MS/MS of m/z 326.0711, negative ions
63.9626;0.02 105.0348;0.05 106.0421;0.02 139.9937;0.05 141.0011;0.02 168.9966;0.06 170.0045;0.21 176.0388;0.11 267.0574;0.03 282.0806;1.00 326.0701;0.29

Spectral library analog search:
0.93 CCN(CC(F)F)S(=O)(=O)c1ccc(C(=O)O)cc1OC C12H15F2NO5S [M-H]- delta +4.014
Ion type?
[M-H]-
Determine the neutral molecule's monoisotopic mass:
327.0777
What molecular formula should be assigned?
C14H17NO6S
Annotated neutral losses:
CO2 (carbon dioxide) to 282.0806
Deduced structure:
C1CC1N(C1COC1)S(=O)(=O)c1ccc(C(=O)O)cc1OC
MS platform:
Bruker timsTOF Pro 2
Energy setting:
20/40/60 eV combined
CCS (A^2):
177.4
